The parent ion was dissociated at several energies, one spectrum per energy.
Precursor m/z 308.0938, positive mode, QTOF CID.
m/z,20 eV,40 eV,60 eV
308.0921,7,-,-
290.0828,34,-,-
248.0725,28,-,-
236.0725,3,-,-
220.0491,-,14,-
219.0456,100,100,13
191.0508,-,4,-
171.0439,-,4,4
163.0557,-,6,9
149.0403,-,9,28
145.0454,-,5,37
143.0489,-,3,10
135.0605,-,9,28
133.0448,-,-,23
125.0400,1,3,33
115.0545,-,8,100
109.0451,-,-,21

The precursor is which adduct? [M+H]+
Identify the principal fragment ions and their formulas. 290.0828 C15H13FNO4+, 248.0725 C13H11FNO3+, 219.0456 C12H8FO3+, 145.0454 C10H6F+, 125.0400 C7H6FO+, 109.0451 C7H6F+
State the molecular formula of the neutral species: C15H14FNO5
Proposed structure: O=C(O)CCNC(=O)c1ccc(COc2ccc(F)cc2)o1
